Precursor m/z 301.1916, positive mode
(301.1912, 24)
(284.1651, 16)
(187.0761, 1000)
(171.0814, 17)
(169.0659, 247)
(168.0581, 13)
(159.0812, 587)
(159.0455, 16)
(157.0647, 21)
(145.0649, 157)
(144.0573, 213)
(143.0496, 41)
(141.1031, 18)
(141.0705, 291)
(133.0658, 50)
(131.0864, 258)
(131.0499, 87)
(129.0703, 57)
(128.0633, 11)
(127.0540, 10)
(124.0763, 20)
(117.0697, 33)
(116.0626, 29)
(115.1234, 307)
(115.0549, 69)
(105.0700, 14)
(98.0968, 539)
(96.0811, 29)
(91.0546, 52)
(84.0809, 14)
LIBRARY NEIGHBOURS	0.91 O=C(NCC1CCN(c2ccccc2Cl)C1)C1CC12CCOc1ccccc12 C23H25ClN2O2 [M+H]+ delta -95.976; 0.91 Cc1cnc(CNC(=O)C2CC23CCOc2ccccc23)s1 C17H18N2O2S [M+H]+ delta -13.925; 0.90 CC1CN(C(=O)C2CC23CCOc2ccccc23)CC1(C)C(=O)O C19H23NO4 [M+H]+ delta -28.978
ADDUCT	[M+H]+
NEUTRAL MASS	300.1838
FORMULA	C18H24N2O2
GROUPS	amide; primary amine; benzene ring; piperidine
NAME	1-(1-{[(3'R,4S)-2,3-dihydrospiro[1-benzopyran-4,1'-cyclopropan]-3'-yl]carbonyl}piperidin-3-yl)methanamine
SMILES	NCC1CCCN(C(=O)C2CC23CCOc2ccccc23)C1
INSTRUMENT	Bruker timsTOF Pro 2
COLLISION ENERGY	40 eV
CCS	163.3
